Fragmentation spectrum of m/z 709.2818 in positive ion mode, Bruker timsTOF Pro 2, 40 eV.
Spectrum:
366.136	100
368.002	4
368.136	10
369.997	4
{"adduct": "[2M+Na]+", "formula": "C17H21N5OS", "precursor_ion": "C34H42N10NaO2S2+", "rdbe": "10"}
